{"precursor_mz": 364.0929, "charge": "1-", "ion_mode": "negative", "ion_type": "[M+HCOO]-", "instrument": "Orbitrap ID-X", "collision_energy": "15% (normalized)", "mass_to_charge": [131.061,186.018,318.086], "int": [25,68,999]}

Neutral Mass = 319.0948
Formula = C13H14ClN7O
Precursor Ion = C14H15ClN7O3-
Fragments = 318.086 C13H13ClN7O-; 186.018 C5H5ClN5O-
Class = Diazines / Pyrazines
Smiles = NC(=NCc1ccccc1)NC(=O)c1nc(Cl)c(N)nc1N
Name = Benzamil
